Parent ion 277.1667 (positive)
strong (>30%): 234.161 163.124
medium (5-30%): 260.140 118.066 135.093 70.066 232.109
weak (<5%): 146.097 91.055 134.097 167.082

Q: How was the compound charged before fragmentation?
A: [M+H]+
Q: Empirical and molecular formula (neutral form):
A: C14H20N4O2
Q: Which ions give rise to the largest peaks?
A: 260.140 C14H18N3O2+; 234.161 C13H20N3O+; 232.109 C12H14N3O2+; 163.124 C10H15N2+; 146.097 C10H12N+; 135.093 C8H11N2+; 118.066 C8H8N+; 70.066 C4H8N+
Q: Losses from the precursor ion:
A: H3N (ammonia) to 260.140; CHNO (isocyanic acid) to 234.161
Q: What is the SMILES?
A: CC(NC(N)=O)C(=O)N1CCC(Nc2ccccc2)C1
Q: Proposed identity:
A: {1-oxo-1-[3-(phenylamino)pyrrolidin-1-yl]propan-2-yl}urea
Q: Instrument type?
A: Bruker timsTOF Pro 2
Q: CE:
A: stepped 20/40/60 eV
Q: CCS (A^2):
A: 161.9
